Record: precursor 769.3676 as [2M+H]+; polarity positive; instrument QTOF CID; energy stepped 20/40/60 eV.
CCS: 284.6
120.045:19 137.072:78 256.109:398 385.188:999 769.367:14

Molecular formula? C20H24N4O4. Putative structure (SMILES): CC(C)n1ccc(C(=O)Nc2ccc(C(=O)N3CCC(C(=O)O)CC3)cc2)n1.
